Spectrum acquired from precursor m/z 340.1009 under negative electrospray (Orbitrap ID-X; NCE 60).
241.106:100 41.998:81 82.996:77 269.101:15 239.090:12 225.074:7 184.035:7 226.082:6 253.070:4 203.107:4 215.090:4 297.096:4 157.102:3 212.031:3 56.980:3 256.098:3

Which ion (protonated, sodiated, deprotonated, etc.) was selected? [M-H]-
Which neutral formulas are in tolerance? C19H19NO3S (-1.1 ppm), C8H19ClF3N5O4 (+1.2 ppm), C11H21ClFN5O2S (-2.0 ppm), C12H16FN7O2S (+3.4 ppm); 33 CHNOPSFCl formulas within 5 ppm
Write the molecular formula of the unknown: C19H19NO3S
Anyone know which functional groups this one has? lactam; ketone; benzene ring; thiophene
What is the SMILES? CC(C)(C)c1ccc(C2NC(=O)C(O)=C2C(=O)c2cccs2)cc1
